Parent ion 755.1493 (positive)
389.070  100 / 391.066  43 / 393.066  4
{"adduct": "[2M+Na]+", "formula": "C17H19ClN2O3S", "instrument": "Bruker timsTOF Pro 2", "collision_energy": "40 eV", "ccs": "244.1"}
